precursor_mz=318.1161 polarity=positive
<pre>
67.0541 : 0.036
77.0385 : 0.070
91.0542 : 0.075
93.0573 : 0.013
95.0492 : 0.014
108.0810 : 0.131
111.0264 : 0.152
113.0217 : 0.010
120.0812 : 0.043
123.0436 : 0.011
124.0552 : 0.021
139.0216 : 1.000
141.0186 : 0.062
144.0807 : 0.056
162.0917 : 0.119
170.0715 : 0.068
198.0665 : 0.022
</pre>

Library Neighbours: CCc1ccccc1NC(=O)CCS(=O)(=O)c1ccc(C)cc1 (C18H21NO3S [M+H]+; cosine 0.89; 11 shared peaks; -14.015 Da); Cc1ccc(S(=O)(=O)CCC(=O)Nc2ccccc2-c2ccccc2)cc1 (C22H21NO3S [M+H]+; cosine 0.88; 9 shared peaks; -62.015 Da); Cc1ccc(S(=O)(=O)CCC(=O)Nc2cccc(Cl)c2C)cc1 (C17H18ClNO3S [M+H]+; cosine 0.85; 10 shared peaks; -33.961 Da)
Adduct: [M+H]+
Neutral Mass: 317.1086
Formula: C17H19NO3S
Precursor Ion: C17H20NO3S+
Fragments: 162.0917 C10H12NO+; 139.0216 C7H7OS+; 111.0264 C6H7S+; 108.0810 C7H10N+; 91.0542 C7H7+
Diagnostic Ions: 77.0385 = phenyl
Rdbe: 9
Smiles: c1(C)ccccc1NC(=O)CCS(=O)(=O)c1ccc(C)cc1
Instrument: Bruker timsTOF Pro 2
Collision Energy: 40 eV
Ccs: 175.6
